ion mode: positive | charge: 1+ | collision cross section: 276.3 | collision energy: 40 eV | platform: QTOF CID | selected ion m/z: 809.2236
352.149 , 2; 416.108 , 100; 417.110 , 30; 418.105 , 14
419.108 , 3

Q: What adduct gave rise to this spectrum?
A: [2M+Na]+
Q: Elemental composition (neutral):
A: C18H23N3O3S2
Q: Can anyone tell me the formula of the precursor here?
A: C36H46N6NaO6S4+
